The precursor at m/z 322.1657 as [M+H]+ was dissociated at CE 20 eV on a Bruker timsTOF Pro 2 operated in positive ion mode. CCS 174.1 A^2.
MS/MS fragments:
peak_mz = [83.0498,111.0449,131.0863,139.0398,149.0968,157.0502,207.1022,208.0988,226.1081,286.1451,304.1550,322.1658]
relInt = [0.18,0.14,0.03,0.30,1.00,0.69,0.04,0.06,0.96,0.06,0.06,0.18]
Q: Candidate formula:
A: C17H23NO5
Q: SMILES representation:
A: CCc1ccc(C2CCCN2C(=O)C2=CC(O)C(O)C(O)C2)o1
